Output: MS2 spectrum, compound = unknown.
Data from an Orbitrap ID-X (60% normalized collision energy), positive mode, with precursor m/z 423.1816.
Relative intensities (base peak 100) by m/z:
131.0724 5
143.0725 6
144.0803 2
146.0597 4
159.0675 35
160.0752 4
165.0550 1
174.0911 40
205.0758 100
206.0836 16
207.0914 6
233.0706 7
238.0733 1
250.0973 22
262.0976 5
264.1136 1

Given [M+H]+, one obtains M = 423.1816 - 1.0073 = 422.1743 Da.
86 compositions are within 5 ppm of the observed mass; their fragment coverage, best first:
C26H22N4O2 +0.1 ppm, 99%
C13H21F3N10O3 -1.6 ppm, 99%
C17H24FN8O2P -0.2 ppm, 97%
C16H20F2N10O2 +1.1 ppm, 95%
C21H23ClN8 +2.1 ppm, 67%
Fragment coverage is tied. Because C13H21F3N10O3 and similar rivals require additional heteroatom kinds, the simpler C26H22N4O2 is chosen (+0.1 ppm; RDBE 18).
Can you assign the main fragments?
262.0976 C16H12N3O+, loss of C10H11NO
250.0973 C15H12N3O+, loss of C11H11NO
233.0706 C15H9N2O+, loss of C11H14N2O
207.0914 C14H11N2+, loss of C12H12N2O2
206.0836 C14H10N2+, loss of C12H13N2O2
205.0758 C14H9N2+, loss of C12H14N2O2
174.0911 C11H12NO+, loss of C15H11N3O
143.0725 C10H9N+, loss of C16H14N3O2
131.0724 C9H9N+, loss of C17H14N3O2
What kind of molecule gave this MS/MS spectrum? Organoheterocyclic compounds / Quinolines and derivatives
Conclusion: N-[2-(5-METHOXY-1H-INDOL-3-YL)ETHYL]-2-(PYRIDIN-2-YL)QUINOLINE-4-CARBOXAMIDE, C26H22N4O2, COc1ccc2[nH]cc(CCNC(=O)c3cc(-c4ccccn4)nc4ccccc34)c2c1.
